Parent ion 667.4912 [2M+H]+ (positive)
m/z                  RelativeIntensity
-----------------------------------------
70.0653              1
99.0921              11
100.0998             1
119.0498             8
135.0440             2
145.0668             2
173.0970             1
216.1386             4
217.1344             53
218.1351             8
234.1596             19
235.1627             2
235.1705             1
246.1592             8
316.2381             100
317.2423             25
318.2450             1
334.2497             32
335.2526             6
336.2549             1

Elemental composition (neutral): C19H31N3O2
Assign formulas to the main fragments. 334.2497 C19H32N3O2+, 316.2381 C19H30N3O+, 217.1344 C13H17N2O+
Which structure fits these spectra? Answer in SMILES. CC(C)C(C)(O)CNC(=O)c1cccc(CN2CCN(C)CC2)c1
Instrument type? Bruker timsTOF Pro 2
CE: 60 eV
Collision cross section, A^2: 260.4
